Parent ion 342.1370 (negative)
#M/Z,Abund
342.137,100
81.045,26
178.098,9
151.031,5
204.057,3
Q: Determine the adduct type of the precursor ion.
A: [M-H]-
Q: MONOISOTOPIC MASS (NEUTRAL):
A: 343.1445
Q: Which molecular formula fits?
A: C17H18FN5O2
Q: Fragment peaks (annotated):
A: 178.098 C9H12N3O-, 81.045 C4H5N2-
Q: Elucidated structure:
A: Cn1cc(C(=O)NC2CCN(c3nc4c(F)cccc4o3)CC2)cn1
Q: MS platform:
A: Orbitrap ID-X
Q: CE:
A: NCE 20
